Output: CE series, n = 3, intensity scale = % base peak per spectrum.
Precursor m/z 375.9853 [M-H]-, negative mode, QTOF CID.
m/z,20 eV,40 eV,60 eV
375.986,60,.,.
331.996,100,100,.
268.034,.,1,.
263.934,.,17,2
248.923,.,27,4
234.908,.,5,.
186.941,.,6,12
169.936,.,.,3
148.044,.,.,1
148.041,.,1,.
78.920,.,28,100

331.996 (C12H15BrNO3S-) dominates at low energy and 78.920 (Br-) at high energy.
FORMULA: C13H16BrNO5S
SMILES: COc1cc(Br)cc(S(=O)(=O)N2CCCC(C(=O)O)C2)c1
